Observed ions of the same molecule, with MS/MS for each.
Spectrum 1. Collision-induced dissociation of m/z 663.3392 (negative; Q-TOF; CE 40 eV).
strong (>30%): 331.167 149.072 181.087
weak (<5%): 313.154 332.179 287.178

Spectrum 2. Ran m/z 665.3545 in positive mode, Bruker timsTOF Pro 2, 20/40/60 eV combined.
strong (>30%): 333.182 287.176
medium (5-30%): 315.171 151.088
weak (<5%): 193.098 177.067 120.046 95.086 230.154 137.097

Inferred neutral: 332.1732 from 663.3392 as [2M-H]-, 332.1736 from 665.3545 as [2M+H]+
{"formula": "C18H24N2O4", "fragments": "from the [2M-H]- precursor, 331.167 C18H23N2O4-, 313.154 C18H21N2O3-, 181.087 C10H13O3-, 149.072 C8H9N2O-", "smiles": "CNC(=O)c1ccc(NC(=O)CC2(C(=O)O)CCCCCC2)cc1"}
